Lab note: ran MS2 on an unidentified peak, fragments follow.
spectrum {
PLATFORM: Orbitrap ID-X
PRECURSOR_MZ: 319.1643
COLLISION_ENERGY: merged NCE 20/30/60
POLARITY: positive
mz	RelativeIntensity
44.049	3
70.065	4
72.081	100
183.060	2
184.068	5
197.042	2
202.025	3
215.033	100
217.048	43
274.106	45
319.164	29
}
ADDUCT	[M+H]+
NEUTRAL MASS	318.1566
FORMULA	C18H23FN2S
SMILES	CN(C)CCN(C)Cc1ccccc1Sc1ccccc1F
NAME	N~1~-{2-[(2-fluorophenyl)sulfanyl]benzyl}-N~1~,N~2~,N~2~-trimethyl-1,2-ethanediamine
